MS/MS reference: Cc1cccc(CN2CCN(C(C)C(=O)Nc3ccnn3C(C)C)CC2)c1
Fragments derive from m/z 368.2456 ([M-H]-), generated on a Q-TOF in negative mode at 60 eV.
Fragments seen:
82.041 | 999 = C3H4N3-; 108.020 | 468 = C4H2N3O-; 108.055 | 402 = C5H6N3-; 164.084 | 242 = C8H10N3O-; 178.107 | 99
